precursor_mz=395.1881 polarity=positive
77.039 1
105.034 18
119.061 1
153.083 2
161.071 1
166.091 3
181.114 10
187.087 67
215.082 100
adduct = [M+H]+
candidate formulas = C22H23FN4O2 (+0.8 ppm), C12H30ClF2N6O2P (-4.1 ppm), C19H27FN4O2S (-7.7 ppm), C14H24F2N6O5 (+8.1 ppm), C21H31ClN2OS (-9.5 ppm); 99 CHNOPSFCl formulas within 10 ppm
formula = C22H23FN4O2
precursor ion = C22H24FN4O2+
fragments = 215.082 C12H11N2O2+; 181.114 C10H14FN2+
smiles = CN1CCCN(C(=O)CCCc2nnc(-c3ccccc3)o2)c2cc(F)ccc21
instrument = Bruker timsTOF Pro 2
collision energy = 40 eV
ccs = 189.3
